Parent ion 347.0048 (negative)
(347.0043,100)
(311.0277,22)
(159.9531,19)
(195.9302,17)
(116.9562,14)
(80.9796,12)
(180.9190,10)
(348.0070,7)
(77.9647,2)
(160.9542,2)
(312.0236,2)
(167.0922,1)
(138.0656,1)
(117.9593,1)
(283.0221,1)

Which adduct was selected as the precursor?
[M-H]-
Formula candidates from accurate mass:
C11H13ClN4O3S2 (+0.9 ppm), C8H14ClFN4O4S2 (-2.4 ppm), C13H14Cl2F4S (-2.5 ppm), C10H8F4O9 (+4.7 ppm), C13H14Cl2N2O3S (+5.3 ppm); 145 CHNOPSFCl formulas within 10 ppm
Proposed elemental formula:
C11H13ClN4O3S2
Predicted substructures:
sulfonamide, piperidine, thiophene, aryl chloride
Structure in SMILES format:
O=c1nc(C2CCN(S(=O)(=O)c3ccc(Cl)s3)CC2)[nH][nH]1
MS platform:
Bruker timsTOF Pro 2
Collision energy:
20/40/60 eV combined
Collision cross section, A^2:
191.8
